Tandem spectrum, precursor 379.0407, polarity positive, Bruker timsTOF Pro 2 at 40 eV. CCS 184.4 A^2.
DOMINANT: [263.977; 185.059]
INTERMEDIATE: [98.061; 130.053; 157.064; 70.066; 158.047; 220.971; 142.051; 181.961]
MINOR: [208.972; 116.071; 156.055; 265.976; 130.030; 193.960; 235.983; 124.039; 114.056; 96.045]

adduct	[M+H]+
neutral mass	378.0328
formula	C15H15BrN4O3
groups	carboxylic acid; urea; benzene ring; pyrrolidine; pyrazole; aryl bromide
smiles	O=C(O)C1CCN(C(=O)Nc2cnn(-c3ccccc3Br)c2)C1
